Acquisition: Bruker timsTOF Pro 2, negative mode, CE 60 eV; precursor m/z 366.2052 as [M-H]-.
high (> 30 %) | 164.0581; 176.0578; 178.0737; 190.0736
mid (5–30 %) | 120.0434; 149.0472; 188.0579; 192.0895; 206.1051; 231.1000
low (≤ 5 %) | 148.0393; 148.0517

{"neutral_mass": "367.2121", "precursor_ion": "C19H24N7O-", "fragments": "231.1000 C10H11N6O-; 192.0895 C8H10N5O-; 190.0736 C8H8N5O-; 188.0579 C8H6N5O-; 178.0737 C7H8N5O-; 176.0578 C7H6N5O-; 164.0581 C6H6N5O-; 149.0472 C6H5N4O-", "formula": "C19H25N7O", "rdbe": "11", "groups": "tertiary amine, pyridine, pyrazole, pyrimidine", "smiles": "CN(Cc1ccccn1)C1CCCN(c2nc3c(cnn3C)c(=O)[nH]2)CC1"}
